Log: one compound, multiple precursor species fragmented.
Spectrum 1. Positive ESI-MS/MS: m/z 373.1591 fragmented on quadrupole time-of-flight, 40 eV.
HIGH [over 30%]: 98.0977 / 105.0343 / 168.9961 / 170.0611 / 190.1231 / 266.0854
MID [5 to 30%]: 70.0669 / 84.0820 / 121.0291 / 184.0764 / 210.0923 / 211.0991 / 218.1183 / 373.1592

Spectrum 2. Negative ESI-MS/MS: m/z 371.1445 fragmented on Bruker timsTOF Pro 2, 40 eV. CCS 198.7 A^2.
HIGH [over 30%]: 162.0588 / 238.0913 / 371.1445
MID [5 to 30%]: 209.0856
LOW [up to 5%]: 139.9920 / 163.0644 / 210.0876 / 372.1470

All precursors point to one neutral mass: 372.1518 from 373.1591 as [M+H]+, 372.1518 from 371.1445 as [M-H]-.
Q: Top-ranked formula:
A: C20H24N2O3S
Q: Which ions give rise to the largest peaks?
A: from the [M+H]+ precursor, 266.0854 C13H16NO3S+; 210.0923 C14H12NO+; 168.9961 C7H5O3S+; 105.0343 C7H5O+; 98.0977 C6H12N+
Q: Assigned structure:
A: Cc1ccccc1NC(=O)c1cccc(S(=O)(=O)N2CCCCCC2)c1
Q: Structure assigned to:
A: 3-(azepane-1-sulfonyl)-N-(2-methylphenyl)benzamide
